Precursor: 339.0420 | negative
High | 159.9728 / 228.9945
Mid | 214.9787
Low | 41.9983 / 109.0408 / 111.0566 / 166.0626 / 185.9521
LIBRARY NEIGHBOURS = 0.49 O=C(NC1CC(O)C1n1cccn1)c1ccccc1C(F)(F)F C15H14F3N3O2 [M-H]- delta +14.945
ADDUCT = [M-H]-
FORMULA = C14H14Cl2N4O2
FRAGMENTS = 228.9945 C9H7Cl2N2O-, 214.9787 C8H5Cl2N2O-, 185.9521 C7H2Cl2NO-, 159.9728 C6H4Cl2N-, 109.0408 C5H5N2O-, 41.9983 CNO-
DIAGNOSTIC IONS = 41.9983 = cyanate
RDBE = 9
SMILES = Cc1noc(C2CN(CC(=O)Nc3ccc(Cl)c(Cl)c3)C2)n1
INSTRUMENT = Orbitrap ID-X
COLLISION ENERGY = NCE 30%
